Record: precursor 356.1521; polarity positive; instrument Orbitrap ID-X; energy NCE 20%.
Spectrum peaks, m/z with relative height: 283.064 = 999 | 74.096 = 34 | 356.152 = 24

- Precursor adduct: [M+H]+
- Exact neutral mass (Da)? 355.1451
- What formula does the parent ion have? C20H23ClN3O+
- Can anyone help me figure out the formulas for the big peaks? 283.064 C16H12ClN2O+; 74.096 C4H12N+
- Composition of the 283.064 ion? C16H12ClN2O+
- Which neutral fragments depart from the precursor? C4H11N (diethylamine) to 283.064
- Provide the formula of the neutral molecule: C20H22ClN3O
- How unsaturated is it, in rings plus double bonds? 11
- Class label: Quinolines and derivatives / Aminoquinolines and derivatives
- Identify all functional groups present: phenol; tertiary amine; aniline nitrogen; benzene ring; pyridine; aryl chloride
- Structure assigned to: amodiaquine
- Resolved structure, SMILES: CCN(CC)Cc1cc(Nc2ccnc3cc(Cl)ccc23)ccc1O
